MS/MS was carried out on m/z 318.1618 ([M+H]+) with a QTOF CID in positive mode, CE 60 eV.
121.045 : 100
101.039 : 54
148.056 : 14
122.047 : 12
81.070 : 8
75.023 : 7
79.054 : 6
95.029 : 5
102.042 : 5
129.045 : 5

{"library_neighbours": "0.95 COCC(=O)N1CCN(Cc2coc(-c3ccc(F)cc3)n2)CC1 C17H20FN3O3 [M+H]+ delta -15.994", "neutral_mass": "317.1540", "formula": "C17H20FN3O2", "precursor_ion": "C17H21FN3O2+", "groups": "amide, secondary amine, benzene ring, aryl fluoride", "smiles": "NC(=O)C1CCCCC1NCc1coc(-c2cccc(F)c2)n1"}
